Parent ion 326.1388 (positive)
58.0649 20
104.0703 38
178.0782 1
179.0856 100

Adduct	[M+H]+
Formula	C19H19NO4
Fragments	179.0856 C14H11+; 104.0703 C4H10NO2+; 58.0649 C3H8N+
Smiles	CC(C(=O)O)N(C)C(=O)OCC1c2ccccc2-c2ccccc21
Name	Fmoc-N-Me-Ala-OH
Instrument	Orbitrap ID-X
Collision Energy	20% (normalized)
